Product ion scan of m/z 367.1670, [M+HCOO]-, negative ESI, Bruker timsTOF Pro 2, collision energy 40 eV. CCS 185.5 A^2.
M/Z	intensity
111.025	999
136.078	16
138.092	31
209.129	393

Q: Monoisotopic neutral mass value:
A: 322.1693
Q: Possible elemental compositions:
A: C17H23FN2O3 (-1.5 ppm), C18H27O3P (-3.1 ppm), C13H19FN8O (+6.9 ppm), C14H27ClN2O4 (+8.9 ppm); 28 CHNOPSFCl formulas within 10 ppm
Q: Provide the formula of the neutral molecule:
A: C17H23FN2O3
Q: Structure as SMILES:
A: c1(OCCC(=O)NC2(C(=O)NCC)CCCC2)ccc(F)cc1
